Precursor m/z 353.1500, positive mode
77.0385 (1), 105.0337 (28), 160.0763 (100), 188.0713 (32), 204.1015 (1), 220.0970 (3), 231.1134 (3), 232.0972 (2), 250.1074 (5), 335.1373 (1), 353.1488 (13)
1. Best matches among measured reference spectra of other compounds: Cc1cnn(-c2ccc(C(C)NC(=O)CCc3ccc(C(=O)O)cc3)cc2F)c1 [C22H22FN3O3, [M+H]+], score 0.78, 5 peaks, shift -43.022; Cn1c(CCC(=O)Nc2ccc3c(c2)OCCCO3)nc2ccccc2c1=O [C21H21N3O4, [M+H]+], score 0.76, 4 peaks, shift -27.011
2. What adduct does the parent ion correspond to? [M+H]+
3. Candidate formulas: C20H20N2O4 (+1.2 ppm), C11H19F3N8S (+6.2 ppm), C19H23F2O2P (+6.7 ppm), C11H23F3N2O7 (-8.6 ppm), C23H22ClF (+9.4 ppm); 76 CHNOPSFCl formulas within 10 ppm
4. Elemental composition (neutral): C20H20N2O4
5. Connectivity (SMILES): O=C(Nc1ccc2c(c1)OCCCO2)C1CCN1C(=O)c1ccccc1
6. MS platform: Bruker timsTOF Pro 2
7. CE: 20 eV
8. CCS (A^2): 190.9
